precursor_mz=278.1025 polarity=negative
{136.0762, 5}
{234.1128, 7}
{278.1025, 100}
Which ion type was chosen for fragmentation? [M-H]-
Enter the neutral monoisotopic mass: 279.1107
Give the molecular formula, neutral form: C14H17NO5
Which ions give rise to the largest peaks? 234.1128 C13H16NO3-; 136.0762 C8H10NO-
Which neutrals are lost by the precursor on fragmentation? CO2 (carbon dioxide) to 234.1128
Anyone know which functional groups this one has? carboxylic acid, amide, phenol, benzene ring
Report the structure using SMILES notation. Cc1ccc(NC(=O)C2CCC(C(=O)O)O2)c(C)c1O
MS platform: Orbitrap ID-X
Collision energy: NCE 20%
